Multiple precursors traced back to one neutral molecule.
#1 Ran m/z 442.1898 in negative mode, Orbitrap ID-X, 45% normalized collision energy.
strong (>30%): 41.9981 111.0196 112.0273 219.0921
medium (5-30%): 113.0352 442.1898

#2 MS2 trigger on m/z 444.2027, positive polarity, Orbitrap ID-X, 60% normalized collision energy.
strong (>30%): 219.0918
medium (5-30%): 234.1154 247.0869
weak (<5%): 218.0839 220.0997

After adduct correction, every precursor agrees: 443.1971 from 442.1898 as [M-H]-; 443.1954 from 444.2027 as [M+H]+.
Question: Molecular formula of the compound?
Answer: C25H25N5O3
Question: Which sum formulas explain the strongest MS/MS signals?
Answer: from the [M+H]+ precursor, 247.0869 C16H11N2O+; 234.1154 C16H14N2+; 219.0918 C15H11N2+; 218.0839 C15H10N2+
Question: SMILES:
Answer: Cc1ccc2nc(-c3cccnc3)cc(C(=O)N3CCCC3CC3(C)NC(=O)NC3=O)c2c1
